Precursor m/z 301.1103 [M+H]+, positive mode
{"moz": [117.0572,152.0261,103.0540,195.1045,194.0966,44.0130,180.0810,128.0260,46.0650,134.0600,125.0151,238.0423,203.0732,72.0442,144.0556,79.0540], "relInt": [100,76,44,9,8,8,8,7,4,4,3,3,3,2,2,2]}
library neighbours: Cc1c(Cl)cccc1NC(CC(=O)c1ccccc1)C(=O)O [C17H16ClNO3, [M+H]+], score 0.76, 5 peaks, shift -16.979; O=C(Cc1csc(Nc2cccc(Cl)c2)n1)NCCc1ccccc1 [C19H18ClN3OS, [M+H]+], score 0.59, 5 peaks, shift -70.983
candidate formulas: C17H17ClN2O (+0.3 ppm), C8H13FN10S (+0.3 ppm), C10H16F4N4S (-0.5 ppm), C9H19Cl2FN6 (-0.7 ppm); 19 CHNOPSFCl formulas within 5 ppm
formula: C17H17ClN2O
precursor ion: C17H18ClN2O+
diagnostic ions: 125.0151 = chlorobenzyl
class: Benzoxazines
smiles: CCN=C1Nc2ccc(Cl)cc2C(C)(c2ccccc2)O1
instrument: Orbitrap ID-X
collision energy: 60% (normalized)
